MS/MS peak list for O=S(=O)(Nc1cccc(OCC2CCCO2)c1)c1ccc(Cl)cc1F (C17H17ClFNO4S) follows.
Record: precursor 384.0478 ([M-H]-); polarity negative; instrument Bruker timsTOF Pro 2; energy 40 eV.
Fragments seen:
>30% | 123.9958 199.0445 215.0148 278.9765
5-30% | 179.0376 235.0211 384.0500 [C17H16ClFNO4S-]
CCS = 185.9
